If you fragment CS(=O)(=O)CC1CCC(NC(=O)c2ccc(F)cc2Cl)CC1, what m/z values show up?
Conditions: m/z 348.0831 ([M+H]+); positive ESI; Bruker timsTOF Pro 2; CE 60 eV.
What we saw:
STRONG: 128.9908, 156.9856. MEDIUM: 95.0857, 108.9848. WEAK: 67.0551, 174.0134.
